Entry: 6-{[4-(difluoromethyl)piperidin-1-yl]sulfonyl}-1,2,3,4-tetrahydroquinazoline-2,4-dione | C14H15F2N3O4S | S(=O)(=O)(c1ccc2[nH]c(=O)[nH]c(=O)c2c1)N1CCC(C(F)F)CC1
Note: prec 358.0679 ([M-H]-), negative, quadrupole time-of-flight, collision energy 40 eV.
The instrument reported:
358.0698  20; 315.0638  4; 223.9900  4; 176.0228  6; 160.0280  100
CCS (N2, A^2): 177.7
